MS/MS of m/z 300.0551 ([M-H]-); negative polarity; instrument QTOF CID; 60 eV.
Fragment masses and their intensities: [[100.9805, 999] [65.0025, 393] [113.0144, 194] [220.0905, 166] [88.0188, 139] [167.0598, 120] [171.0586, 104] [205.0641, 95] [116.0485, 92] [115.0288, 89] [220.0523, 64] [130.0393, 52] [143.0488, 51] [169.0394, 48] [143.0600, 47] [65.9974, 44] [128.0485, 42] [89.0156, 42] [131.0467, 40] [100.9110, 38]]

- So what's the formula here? C15H12ClN3O2
- What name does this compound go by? 2-chloro-N-(3-methyl-1-phenyl-1H-pyrazol-5-yl)furan-3-carboxamide
- Structural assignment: Cc1cc(NC(=O)c2ccoc2Cl)n(-c2ccccc2)n1
